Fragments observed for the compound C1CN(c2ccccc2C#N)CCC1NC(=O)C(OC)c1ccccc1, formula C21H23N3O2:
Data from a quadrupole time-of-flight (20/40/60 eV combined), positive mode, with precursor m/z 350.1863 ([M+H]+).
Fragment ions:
183.0924: 100% C12H11N2+
290.1661: 79% C19H20N3+
129.0453: 55% C8H5N2+
157.0769: 51% C10H9N2+
185.1081: 35% C12H13N2+
318.1609: 32% C20H20N3O+
167.0737: 27% C12H9N+
168.0779: 17%
